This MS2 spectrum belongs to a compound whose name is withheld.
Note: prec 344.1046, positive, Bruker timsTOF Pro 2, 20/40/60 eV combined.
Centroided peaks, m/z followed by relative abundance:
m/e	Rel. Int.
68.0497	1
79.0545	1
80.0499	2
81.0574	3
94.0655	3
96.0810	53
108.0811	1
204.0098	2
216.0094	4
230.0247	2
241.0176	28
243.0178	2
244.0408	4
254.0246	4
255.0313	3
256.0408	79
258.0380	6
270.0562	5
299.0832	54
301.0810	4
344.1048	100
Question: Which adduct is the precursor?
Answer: [M+H]+
Question: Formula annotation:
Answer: C15H16F3N3OS
Question: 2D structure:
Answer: NC(=O)CN1CCC(c2nc3cc(C(F)(F)F)ccc3s2)CC1
